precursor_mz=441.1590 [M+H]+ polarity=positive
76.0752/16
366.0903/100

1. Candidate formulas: C22H24N4O4S (-0.2 ppm), C13H26FN8O4PS (-0.5 ppm), C17H28O13 (-2.9 ppm), C15H21F5N8S (-2.9 ppm); 120 CHNOPSFCl formulas within 5 ppm
2. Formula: C22H24N4O4S
3. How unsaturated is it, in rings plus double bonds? 13
4. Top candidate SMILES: COCCNC(=O)c1c(NC(=O)c2cc(-c3ccccc3O)n[nH]2)sc2c1CCCC2
5. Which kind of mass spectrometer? Orbitrap ID-X
6. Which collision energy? 20% (normalized)
